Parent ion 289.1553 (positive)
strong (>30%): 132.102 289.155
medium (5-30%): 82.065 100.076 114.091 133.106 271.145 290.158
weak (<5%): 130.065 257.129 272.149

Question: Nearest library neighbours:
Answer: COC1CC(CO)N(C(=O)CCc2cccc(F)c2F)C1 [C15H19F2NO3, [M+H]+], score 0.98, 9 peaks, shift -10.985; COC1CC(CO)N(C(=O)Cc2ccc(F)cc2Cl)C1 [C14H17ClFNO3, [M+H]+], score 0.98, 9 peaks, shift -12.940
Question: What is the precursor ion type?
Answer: [M+H]+
Question: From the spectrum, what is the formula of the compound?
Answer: C16H20N2O3
Question: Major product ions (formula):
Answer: 271.145 C16H19N2O2+; 132.102 C6H14NO2+; 100.076 C5H10NO+
Question: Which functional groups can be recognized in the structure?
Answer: amide; alcohol; methoxy; nitrile; benzene ring; pyrrolidine
Question: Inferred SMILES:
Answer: COC1CC(CO)N(C(=O)CCc2ccc(C#N)cc2)C1
Question: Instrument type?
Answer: Bruker timsTOF Pro 2
Question: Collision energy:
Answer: 20 eV
Question: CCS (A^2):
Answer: 168.5
